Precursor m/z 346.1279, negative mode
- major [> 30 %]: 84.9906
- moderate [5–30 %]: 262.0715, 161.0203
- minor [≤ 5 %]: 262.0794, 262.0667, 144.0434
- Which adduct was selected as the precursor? [M-H]-
- Mass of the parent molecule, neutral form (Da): 347.1344
- What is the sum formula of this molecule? C16H20F3NO4
- Fragment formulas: 262.0715 C11H11F3NO3-, 84.9906 CF3O-
- Predicted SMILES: CC(NC(=O)COCC1CCOC1)c1ccc(OC(F)(F)F)cc1
- Assigned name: 2-[(oxolan-3-yl)methoxy]-N-{1-[4-(trifluoromethoxy)phenyl]ethyl}acetamide
- Instrument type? Bruker timsTOF Pro 2
- Collision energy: 40 eV
- Collision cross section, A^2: 182.2
